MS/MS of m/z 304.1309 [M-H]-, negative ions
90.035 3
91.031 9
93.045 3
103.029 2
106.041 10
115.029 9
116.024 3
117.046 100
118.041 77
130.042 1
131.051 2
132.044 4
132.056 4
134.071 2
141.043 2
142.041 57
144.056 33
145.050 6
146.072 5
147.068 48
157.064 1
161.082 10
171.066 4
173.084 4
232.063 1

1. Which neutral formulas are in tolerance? C16H15N7 (-2.3 ppm), C13H24FN3S2 (-4.6 ppm), C9H21F2N3O6 (-5.5 ppm), C15H20ClN5 (-8.3 ppm); 26 CHNOPSFCl formulas within 10 ppm
2. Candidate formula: C16H15N7
3. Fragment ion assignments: 147.068 C7H7N4-; 144.056 C8H6N3-; 142.041 C8H4N3-; 118.041 C6H4N3-; 117.046 C7H5N2-
4. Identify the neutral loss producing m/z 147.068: C9H7N3
5. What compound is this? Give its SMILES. Cc1cc2c(N3CC(Nc4ncccc4C#N)C3)nccn2n1
6. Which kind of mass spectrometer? Bruker timsTOF Pro 2
7. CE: 40 eV
8. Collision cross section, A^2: 177.9
